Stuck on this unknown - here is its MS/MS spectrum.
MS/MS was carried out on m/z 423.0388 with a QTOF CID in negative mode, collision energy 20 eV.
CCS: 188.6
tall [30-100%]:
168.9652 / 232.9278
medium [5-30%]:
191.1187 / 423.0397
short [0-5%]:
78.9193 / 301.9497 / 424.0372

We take [M-H]-, so the intact neutral weighs 423.0388 + 1.0073 = 424.0461 Da.
Elemental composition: C18H21BrN2O3S, +1.1 ppm, RDBE 9.
Peak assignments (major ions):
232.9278 C7H6BrO2S-, loss of C11H14N2O
191.1187 C11H15N2O-, loss of C7H5BrO2S
168.9652 C7H6Br-, loss of C11H14N2O3S
78.9193 Br-, loss of C18H20N2O3S; bromide
Match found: C18H21BrN2O3S / Cc1cccc(C)c1NC(=O)CN(C)S(=O)(=O)Cc1cccc(Br)c1
Alternative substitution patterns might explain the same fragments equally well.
